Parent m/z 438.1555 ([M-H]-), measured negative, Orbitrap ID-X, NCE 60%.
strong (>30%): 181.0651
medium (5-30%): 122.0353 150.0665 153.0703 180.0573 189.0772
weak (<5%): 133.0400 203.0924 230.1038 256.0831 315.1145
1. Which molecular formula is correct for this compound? C25H21N5O3
2. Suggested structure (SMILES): Cc1cc(NC(=O)C2c3ccccc3Oc3ccccc32)n(-c2nc(=O)c3c([nH]2)CCC3)n1
